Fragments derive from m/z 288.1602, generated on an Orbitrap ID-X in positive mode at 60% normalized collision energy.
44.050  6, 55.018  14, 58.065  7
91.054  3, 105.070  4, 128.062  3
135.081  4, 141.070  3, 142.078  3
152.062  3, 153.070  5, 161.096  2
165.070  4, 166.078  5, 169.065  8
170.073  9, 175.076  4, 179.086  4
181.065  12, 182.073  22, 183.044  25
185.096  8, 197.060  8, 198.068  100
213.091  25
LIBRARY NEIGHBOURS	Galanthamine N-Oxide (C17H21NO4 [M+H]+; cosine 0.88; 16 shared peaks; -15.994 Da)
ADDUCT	[M+H]+
NEUTRAL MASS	287.1521
FORMULA	C17H21NO3
FRAGMENTS	213.091 C14H13O2+, 198.068 C13H10O2+, 183.044 C12H7O2+
RDBE	8
NAME	galanthamine
SMILES	COc1ccc2c3c1OC1CC(O)C=CC31CCN(C)C2
